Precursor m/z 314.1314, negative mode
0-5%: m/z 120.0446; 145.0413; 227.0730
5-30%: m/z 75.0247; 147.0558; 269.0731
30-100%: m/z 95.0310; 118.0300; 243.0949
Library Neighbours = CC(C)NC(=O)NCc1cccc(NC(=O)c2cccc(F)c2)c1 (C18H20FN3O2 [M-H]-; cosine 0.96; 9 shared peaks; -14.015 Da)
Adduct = [M-H]-
Candidate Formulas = C17H18FN3O2 (+1.2 ppm), C11H24Cl2FN5 (-1.9 ppm), C11H23ClFN3O4 (+8.1 ppm), C14H22FN3O2S (-9.5 ppm); 34 CHNOPSFCl formulas within 10 ppm
Formula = C17H18FN3O2
Name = N-(3-{[(ethylcarbamoyl)amino]methyl}phenyl)-3-fluorobenzamide
Smiles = CCNC(=O)NCc1cccc(NC(=O)c2cccc(F)c2)c1
Instrument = Bruker timsTOF Pro 2
Collision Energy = 40 eV
Ccs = 176.8
